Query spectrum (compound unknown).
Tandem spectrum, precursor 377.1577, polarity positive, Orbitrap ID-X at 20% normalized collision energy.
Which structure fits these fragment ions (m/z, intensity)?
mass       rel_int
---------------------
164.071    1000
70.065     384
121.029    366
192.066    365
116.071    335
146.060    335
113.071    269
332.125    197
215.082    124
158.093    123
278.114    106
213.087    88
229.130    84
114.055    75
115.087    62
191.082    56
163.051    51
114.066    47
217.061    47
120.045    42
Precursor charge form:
[M+H]+
Calc. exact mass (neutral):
376.1495
Precursor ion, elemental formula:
C16H21N6O5+
Annotated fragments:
213.087 C9H13N2O4+; 158.093 C6H12N3O2+; 120.045 C7H6NO+; 116.071 C5H10NO2+; 115.087 C5H11N2O+; 114.055 C5H8NO2+; 113.071 C5H9N2O+; 70.065 C4H8N+
What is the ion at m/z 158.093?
C6H12N3O2+
Loss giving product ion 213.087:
C7H8N4O
Predicted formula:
C16H20N6O5
Q: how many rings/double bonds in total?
10
Groups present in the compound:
carboxylic acid, amide, urea, benzene ring
Putative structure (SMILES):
CC(C(=O)NC(CCCNC(N)=O)C(=O)O)n1nnc2ccccc2c1=O
